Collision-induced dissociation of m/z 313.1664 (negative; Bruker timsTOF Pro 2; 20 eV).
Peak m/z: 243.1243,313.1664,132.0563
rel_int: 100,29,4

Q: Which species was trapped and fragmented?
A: [M-H]-
Q: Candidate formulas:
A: C17H22N4O2 (-1.9 ppm), C9H24ClFN8O (-2.8 ppm), C14H28F2O3S (+3.0 ppm), C11H27ClN4O4 (+5.1 ppm), C12H28ClFN4S (+9.4 ppm); 28 CHNOPSFCl formulas within 10 ppm
Q: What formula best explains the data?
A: C17H22N4O2
Q: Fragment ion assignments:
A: 243.1243 C13H15N4O-, 132.0563 C7H6N3-
Q: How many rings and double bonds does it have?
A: 9
Q: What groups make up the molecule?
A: amide; benzene ring; piperidine; pyrazole
Q: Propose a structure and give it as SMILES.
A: CCCC(=O)N1CCCCC1C(=O)Nc1ccc2c[nH]nc2c1
